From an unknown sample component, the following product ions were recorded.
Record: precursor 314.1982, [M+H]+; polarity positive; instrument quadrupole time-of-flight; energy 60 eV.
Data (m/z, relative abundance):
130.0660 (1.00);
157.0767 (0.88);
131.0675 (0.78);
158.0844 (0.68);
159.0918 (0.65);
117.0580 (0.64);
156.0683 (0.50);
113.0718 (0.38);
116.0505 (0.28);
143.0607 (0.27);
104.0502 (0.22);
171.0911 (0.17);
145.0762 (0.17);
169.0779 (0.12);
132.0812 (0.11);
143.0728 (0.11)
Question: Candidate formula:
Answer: C17H23N5O
Question: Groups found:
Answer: secondary amine; aniline nitrogen; urea; benzene ring; indole; piperazine; pyrrolidine
Question: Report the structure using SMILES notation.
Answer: C(=O)(NC1CCNC1)N1CCN(c2cccc3[nH]ccc23)CC1
Question: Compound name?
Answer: 4-(1H-indol-4-yl)-N-(pyrrolidin-3-yl)piperazine-1-carboxamide
